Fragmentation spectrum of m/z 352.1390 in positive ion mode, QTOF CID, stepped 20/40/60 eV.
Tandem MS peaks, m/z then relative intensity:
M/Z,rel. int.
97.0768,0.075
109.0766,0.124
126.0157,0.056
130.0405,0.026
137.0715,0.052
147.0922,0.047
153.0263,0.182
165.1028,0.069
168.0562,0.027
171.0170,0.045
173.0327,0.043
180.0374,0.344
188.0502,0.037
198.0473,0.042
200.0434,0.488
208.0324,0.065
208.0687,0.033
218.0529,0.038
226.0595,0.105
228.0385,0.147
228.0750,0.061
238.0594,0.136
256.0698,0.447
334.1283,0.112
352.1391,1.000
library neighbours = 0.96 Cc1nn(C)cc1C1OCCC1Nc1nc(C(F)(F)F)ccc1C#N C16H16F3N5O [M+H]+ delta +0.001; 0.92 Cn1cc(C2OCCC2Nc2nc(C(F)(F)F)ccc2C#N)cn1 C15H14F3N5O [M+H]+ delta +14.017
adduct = [M+H]+
candidate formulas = C8H23F2N7O2S2 (-1.6 ppm), C13H18ClN9O (-1.6 ppm), C16H16F3N5O (+2.9 ppm), C9H24F2N5O3PS (+3.3 ppm); 66 CHNOPSFCl formulas within 10 ppm
formula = C16H16F3N5O
fragments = 334.1283 C16H15F3N5+, 256.0698 C11H9F3N3O+, 238.0594 C11H7F3N3+, 228.0385 C9H5F3N3O+, 226.0595 C10H7F3N3+, 200.0434 C8H5F3N3+, 153.0263 C7H3F2N2+, 97.0768 C5H9N2+
smiles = Cc1c(C2OCCC2Nc2nc(C(F)(F)F)ccc2C#N)cnn1C
